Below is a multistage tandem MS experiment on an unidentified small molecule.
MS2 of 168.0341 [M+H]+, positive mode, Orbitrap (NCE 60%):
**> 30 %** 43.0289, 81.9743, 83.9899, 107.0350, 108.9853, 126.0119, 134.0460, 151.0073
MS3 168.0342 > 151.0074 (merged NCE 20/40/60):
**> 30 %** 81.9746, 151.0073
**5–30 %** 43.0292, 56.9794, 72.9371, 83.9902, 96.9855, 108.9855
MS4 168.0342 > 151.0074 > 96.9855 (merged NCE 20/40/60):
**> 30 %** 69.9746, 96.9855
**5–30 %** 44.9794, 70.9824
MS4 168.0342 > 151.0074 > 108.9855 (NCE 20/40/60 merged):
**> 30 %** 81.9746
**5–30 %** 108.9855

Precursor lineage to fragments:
C5H6N5S+ -(H3N)-> C5H3N4S+ -(C2H2N2)-> C3HN2S+
C5H6N5S+ -(H3N)-> C5H3N4S+ -(CH2N2)-> C4HN2S+
Elemental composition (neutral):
C5H5N5S
Name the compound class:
Organoheterocyclic compounds > Imidazopyrimidines > Purines and purine derivatives
Structure, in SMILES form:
Nc1nc(S)c2[nH]cnc2n1
Proper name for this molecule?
6-Thioguanine
